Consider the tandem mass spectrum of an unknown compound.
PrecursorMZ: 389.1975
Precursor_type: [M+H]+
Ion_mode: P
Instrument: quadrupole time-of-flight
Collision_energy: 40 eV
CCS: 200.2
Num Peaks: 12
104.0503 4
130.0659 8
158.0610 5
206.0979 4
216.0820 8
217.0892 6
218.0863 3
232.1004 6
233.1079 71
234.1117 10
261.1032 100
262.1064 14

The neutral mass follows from [M+H]+ as 389.1975 - 1.0073 = 388.1902 Da.
Entry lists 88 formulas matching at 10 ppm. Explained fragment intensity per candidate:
C23H24N4O2 +0.8 ppm, 94%
C15H25F5N4O2 +1.2 ppm, 82%
C13H22F2N10O2 +1.8 ppm, 89%
C15H28N6O4S +2.4 ppm, 90%
C13H30FN4O6P +3.9 ppm, 75%
Result: C23H24N4O2 explains the most MS/MS signal at +0.8 ppm, RDBE 14.
Fragment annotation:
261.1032 C17H13N2O+, loss of C6H12N2O
233.1079 C16H13N2+, loss of C7H12N2O2
232.1004 C16H12N2+, loss of C7H13N2O2
217.0892 C16H11N+, loss of C7H14N3O2
216.0820 C16H10N+, loss of C7H15N3O2
Each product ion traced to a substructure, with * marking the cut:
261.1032 *C(=O)c1cn(-c2ccccc2)nc1-c1ccccc1C
233.1079 *c1cn(-c2ccccc2)nc1-c1ccccc1C
232.1004 *c1cn(-c2ccccc2)nc1-c1ccccc1C
Structure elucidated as Cc1ccccc1-c1nn(-c2ccccc2)cc1C(=O)NC1CCC(=O)N(C)C1; its formula is C23H24N4O2.
